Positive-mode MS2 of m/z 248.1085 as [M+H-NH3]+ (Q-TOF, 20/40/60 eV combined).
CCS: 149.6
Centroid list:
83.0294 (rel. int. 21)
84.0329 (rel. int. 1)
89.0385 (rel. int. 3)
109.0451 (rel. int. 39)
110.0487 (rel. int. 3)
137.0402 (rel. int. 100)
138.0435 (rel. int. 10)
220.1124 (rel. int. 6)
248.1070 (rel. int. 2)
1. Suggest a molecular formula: C14H17FN2O2
2. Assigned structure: Cc1ccc(F)c(C(=O)N2CCCC(C(N)=O)C2)c1
3. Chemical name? 1-(2-fluoro-5-methylbenzoyl)piperidine-3-carboxamide
